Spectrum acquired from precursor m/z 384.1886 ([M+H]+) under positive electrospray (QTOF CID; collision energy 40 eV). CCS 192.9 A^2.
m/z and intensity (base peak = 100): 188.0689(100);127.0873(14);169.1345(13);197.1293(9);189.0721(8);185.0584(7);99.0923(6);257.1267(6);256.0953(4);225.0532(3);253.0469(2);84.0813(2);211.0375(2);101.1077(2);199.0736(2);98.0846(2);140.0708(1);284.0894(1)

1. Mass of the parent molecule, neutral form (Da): 383.1821
2. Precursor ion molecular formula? C19H25F3N3O2+
3. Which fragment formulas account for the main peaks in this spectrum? 257.1267 C13H16F3N2+, 256.0953 C13H13F3NO+, 197.1293 C10H17N2O2+, 188.0689 C9H9F3N+, 185.0584 C10H8F3+, 169.1345 C9H17N2O+, 127.0873 C6H11N2O+, 99.0923 C5H11N2+
4. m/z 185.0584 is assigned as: C10H8F3+
5. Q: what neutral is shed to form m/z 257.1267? C6H9NO2
6. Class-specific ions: 84.0813 = tetrahydropyridinium (piperidine type)
7. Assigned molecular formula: C19H24F3N3O2
8. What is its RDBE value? 8
9. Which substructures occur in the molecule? amide; lactam; secondary amine; benzene ring; piperazine; trifluoromethyl
10. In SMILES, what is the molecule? C1(C(=O)N2CCNC(C)C2)CCC(=O)N(C)C1c1ccc(C(F)(F)F)cc1
